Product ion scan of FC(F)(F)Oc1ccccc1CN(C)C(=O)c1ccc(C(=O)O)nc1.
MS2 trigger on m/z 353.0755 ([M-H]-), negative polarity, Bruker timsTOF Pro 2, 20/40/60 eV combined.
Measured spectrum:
309.0861 999 C15H12F3N2O2-
353.0771 598 C16H12F3N2O4-
84.9908 524 CF3O-
134.0486 154 C7H6N2O-
252.0642 73
